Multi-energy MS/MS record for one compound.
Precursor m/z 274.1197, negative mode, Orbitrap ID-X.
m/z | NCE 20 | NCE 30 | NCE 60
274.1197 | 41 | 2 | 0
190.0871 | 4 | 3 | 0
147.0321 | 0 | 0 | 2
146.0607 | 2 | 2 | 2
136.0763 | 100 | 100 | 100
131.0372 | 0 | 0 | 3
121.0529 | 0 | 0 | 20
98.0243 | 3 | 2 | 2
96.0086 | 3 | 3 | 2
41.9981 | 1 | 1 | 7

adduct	[M-H]-
fragments	136.0763 C8H10NO-, 121.0529 C7H7NO-
formula	C14H17N3O3
smiles	CCc1ccc(O)c(NC(=O)CCc2nc(C)no2)c1
